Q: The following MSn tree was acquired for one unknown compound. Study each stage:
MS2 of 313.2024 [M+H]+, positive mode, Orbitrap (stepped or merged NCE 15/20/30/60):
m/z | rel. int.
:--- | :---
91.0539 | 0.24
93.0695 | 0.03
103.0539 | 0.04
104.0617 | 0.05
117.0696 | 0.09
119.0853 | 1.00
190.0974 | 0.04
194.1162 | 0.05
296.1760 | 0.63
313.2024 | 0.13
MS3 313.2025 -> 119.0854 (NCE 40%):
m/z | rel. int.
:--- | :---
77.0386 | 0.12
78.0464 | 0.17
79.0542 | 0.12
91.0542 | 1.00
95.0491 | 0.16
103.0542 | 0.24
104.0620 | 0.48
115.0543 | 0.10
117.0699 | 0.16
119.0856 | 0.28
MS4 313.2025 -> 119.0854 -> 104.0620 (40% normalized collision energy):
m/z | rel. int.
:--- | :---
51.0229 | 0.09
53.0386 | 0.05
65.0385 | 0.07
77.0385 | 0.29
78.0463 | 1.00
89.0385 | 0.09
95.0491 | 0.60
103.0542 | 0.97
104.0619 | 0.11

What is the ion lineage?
C18H25N4O+ -(C9H14N4O)-> C9H11+ -(CH3)-> C8H8+
1. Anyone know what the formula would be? C18H24N4O
2. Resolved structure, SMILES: CCc1cccc(CNC2CCC(=O)NC2c2cnn(C)c2)c1
